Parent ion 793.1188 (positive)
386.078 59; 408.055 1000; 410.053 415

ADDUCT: [2M+Na]+
NEUTRAL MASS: 385.0652
FORMULA: C19H16ClN3O2S
INSTRUMENT: Bruker timsTOF Pro 2
COLLISION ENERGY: 20/40/60 eV combined
CCS: 264.6
